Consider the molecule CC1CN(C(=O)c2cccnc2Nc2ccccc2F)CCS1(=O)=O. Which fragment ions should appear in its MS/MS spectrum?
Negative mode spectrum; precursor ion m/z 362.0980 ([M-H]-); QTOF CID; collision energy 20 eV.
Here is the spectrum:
Abundant at m/z 90.986; 230.074; 256.090; 270.106; 362.099.
Less abundant at m/z 210.067; 236.082; 250.097.
Low abundance at m/z 167.060; 167.065; 342.098.
CCS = 178.7
